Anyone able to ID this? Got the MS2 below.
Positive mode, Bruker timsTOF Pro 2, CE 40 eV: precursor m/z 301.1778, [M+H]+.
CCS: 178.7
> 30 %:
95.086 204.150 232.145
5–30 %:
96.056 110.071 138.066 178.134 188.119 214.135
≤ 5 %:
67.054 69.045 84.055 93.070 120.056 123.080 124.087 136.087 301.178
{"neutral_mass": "300.1699", "formula": "C15H20N6O", "rdbe": "9", "smiles": "c1(NC(=O)C(C)n2cncn2)cc(C2CC3CCC2C3)[nH]n1", "name": "N-(5-{bicyclo[2.2.1]heptan-2-yl}-1H-pyrazol-3-yl)-2-(1H-1,2,4-triazol-1-yl)propanamide"}
